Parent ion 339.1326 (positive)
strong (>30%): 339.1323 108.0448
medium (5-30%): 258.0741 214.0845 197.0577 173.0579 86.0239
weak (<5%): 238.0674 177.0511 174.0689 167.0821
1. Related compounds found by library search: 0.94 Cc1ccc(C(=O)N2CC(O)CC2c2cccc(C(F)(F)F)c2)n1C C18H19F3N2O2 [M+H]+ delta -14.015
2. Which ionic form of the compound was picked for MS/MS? [M+H]+
3. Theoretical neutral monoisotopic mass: 338.1242
4. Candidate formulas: C13H23ClN2O6 (+2.5 ppm), C17H17F3N2O2 (+3.3 ppm), C10H20FN6O4P (-4.3 ppm), C20H16F2N2O (+6.7 ppm), C22H17F3 (-8.6 ppm); 69 CHNOPSFCl formulas within 10 ppm
5. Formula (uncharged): C17H17F3N2O2
6. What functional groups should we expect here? amide, alcohol, benzene ring, pyrrolidine, trifluoromethyl
7. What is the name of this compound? 1-(1-methyl-1H-pyrrole-2-carbonyl)-5-[3-(trifluoromethyl)phenyl]pyrrolidin-3-ol
8. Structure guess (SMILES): Cn1cccc1C(=O)N1CC(O)CC1c1cccc(C(F)(F)F)c1
9. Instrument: Bruker timsTOF Pro 2
10. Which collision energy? 20 eV
11. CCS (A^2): 172.0
